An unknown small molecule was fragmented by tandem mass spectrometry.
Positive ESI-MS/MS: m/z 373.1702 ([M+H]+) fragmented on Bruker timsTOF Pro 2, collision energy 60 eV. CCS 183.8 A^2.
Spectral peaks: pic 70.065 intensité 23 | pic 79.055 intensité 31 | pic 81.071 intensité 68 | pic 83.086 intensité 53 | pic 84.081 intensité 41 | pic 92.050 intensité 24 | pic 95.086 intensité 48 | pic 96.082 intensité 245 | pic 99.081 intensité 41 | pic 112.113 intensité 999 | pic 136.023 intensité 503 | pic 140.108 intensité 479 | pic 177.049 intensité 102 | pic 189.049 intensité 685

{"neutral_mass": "372.1620", "precursor_ion": "C19H25N4O2S+", "fragments": "189.049 C10H9N2S+; 140.108 C8H14NO+; 112.113 C7H14N+", "formula": "C19H24N4O2S", "groups": "amide, lactam, pyridine, thiazole", "smiles": "O=C(CN1CCCCCCC1=O)NCCc1nc(-c2ccccn2)cs1"}
